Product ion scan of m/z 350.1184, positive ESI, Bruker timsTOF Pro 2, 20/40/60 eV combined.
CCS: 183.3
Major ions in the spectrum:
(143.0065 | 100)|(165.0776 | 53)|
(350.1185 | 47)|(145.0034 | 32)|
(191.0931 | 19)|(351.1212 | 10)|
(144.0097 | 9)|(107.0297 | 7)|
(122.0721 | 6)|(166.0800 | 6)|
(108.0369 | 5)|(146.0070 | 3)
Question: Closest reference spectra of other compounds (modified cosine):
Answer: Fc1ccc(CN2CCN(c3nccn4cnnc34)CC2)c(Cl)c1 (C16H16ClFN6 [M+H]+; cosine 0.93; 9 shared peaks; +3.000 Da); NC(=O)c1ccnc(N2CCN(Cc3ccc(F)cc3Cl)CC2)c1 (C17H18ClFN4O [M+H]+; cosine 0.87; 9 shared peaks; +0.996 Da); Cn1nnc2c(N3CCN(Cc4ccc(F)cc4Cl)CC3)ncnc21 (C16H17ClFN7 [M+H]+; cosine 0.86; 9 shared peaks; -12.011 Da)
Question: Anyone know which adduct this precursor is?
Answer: [M+H]+
Question: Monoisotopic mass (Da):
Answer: 349.1106
Question: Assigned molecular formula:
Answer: C16H17ClFN5O
Question: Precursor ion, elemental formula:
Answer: C16H18ClFN5O+
Question: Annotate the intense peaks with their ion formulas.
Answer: 191.0931 C9H11N4O+; 165.0776 C7H9N4O+; 143.0065 C7H5ClF+; 108.0369 C7H5F+; 107.0297 C7H4F+
Question: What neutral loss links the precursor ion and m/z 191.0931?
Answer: C7H7ClFN
Question: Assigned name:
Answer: 6-{4-[(2-chloro-4-fluorophenyl)methyl]piperazin-1-yl}pyridazine-3-carboxamide
Question: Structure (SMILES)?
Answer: NC(=O)c1ccc(N2CCN(Cc3ccc(F)cc3Cl)CC2)nn1
